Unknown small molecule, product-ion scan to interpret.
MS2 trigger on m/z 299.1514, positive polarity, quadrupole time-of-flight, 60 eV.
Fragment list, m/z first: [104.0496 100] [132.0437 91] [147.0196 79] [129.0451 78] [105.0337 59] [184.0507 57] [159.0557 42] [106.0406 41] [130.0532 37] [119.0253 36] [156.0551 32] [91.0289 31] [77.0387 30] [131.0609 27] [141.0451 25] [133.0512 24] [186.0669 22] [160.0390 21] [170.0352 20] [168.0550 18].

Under [M+H]+, neutral M equals 299.1514 - 1.0073 = 298.1441 Da.
Mass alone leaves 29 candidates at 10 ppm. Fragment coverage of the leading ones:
C9H18N10S +1.5 ppm, 78%
C16H18N4O2 +3.8 ppm, 100%
C11H19ClN8 +6.7 ppm, 76%
C9H15FN10O +9.0 ppm, 91%
Final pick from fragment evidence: C16H18N4O2, at +3.8 ppm, RDBE 10.
Candidate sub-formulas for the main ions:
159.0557 C9H7N2O+, loss of C7H12N2O
141.0451 C9H5N2+, loss of C7H14N2O2
131.0609 C8H7N2+, loss of C8H12N2O2
130.0532 C8H6N2+, loss of C8H13N2O2
129.0451 C8H5N2+, loss of C8H14N2O2
119.0253 C6H3N2O+, loss of C10H16N2O
91.0289 C5H3N2+, loss of C11H16N2O2
Product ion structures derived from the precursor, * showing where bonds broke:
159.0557 *c1cnc2onc(C3CC3)c2c1
119.0253 *c1cnc2onc(*)c2c1
We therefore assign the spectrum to CC(C)(C)Cc1nnc(-c2cnc3onc(C4CC4)c3c2)o1, a compound of formula C16H18N4O2.
